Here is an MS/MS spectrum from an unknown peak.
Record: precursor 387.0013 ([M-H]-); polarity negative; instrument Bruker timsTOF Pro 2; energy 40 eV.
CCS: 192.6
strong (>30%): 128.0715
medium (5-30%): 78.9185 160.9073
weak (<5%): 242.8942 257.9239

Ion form [M-H]-; neutral M computed as 387.0013 + 1.0073 = 388.0086.
The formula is C14H17BrN2O4S (-1.7 ppm, RDBE 7).
Product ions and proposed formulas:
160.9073 C4H2BrS-, loss of C10H14N2O4
128.0715 C6H10NO2-, loss of C8H6BrNO2S
78.9185 Br-, loss of C14H16N2O4S; bromide
Fragments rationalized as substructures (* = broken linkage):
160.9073 *c1ccc(Br)s1
128.0715 *N1CCC(C(=O)O)CC1
Solution: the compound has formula C14H17BrN2O4S and SMILES CN(CC(=O)N1CCC(C(=O)O)CC1)C(=O)c1ccc(Br)s1.
